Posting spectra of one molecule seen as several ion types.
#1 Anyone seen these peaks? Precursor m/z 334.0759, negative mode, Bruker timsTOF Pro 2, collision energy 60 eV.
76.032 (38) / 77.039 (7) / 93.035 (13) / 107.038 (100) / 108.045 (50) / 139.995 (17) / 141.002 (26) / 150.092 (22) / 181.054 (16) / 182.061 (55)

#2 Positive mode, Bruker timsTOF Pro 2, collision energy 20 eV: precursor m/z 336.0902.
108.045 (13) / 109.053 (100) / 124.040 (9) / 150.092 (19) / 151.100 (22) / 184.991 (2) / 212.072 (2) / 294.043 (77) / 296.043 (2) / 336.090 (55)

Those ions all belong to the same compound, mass 335.0832 from 334.0759 as [M-H]-; 335.0829 from 336.0902 as [M+H]+.
Question: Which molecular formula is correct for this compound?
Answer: C16H17NO5S
Question: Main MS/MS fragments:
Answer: from the [M-H]- precursor, 150.092 C9H12NO-; 141.002 C6H5O2S-; 108.045 C6H6NO-; 107.038 C6H5NO-; 76.032 C6H4-
Question: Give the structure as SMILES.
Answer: CCCOc1cccc(NS(=O)(=O)c2ccc(C(=O)O)cc2)c1
